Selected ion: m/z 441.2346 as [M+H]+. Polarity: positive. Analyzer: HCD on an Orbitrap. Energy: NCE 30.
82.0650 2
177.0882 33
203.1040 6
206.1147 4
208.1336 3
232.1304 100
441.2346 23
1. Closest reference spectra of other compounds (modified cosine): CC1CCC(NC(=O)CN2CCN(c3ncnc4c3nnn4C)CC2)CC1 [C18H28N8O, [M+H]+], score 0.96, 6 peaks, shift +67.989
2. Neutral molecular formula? C21H28N8O3
3. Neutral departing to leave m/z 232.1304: C11H15NO3
4. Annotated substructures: amide, methoxy, tertiary amine, benzene ring, piperazine, pyrimidine
5. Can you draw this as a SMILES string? COc1ccc(CCNC(=O)CN2CCN(c3ncnc4c3nnn4C)CC2)cc1OC
